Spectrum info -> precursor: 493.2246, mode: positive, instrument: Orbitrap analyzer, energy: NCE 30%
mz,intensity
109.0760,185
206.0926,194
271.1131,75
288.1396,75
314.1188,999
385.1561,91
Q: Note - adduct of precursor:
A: [M+H]+
Q: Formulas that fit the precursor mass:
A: C27H29FN4O4 (+0.1 ppm), C29H36Cl2F2 (+2.3 ppm), C26H33FO8 (+2.8 ppm), C21H40Cl2F2N2O2S (+3.6 ppm), C17H30ClF5N8O (+4.5 ppm); 130 CHNOPSFCl formulas within 5 ppm
Q: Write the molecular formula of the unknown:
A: C27H29FN4O4
Q: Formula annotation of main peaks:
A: 314.1188 C18H17FNO3+; 206.0926 C10H12N3O2+; 109.0760 C6H9N2+
Q: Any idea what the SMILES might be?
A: COc1cc2c(cc1OC)C(c1ccc(F)cc1)N(C(=O)NC(C)C(=O)NCc1ccccn1)CC2
